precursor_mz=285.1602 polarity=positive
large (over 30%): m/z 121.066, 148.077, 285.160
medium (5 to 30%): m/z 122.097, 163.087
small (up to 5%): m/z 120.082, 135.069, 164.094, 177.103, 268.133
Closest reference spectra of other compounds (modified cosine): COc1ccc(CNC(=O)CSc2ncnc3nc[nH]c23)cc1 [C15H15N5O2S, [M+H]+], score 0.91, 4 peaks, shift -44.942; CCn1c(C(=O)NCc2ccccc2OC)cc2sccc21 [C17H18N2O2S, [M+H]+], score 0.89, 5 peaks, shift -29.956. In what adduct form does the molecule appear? [M+H]+. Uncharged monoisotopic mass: 284.1525. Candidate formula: C17H20N2O2. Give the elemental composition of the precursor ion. C17H21N2O2+. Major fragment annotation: 148.077 C9H10NO+; 122.097 C8H12N+; 121.066 C8H9O+. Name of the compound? 3-(dimethylamino)-N-[(3-methoxyphenyl)methyl]benzamide. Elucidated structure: COc1cccc(CNC(=O)c2cccc(N(C)C)c2)c1. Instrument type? Bruker timsTOF Pro 2. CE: 20 eV. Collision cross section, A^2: 172.7.
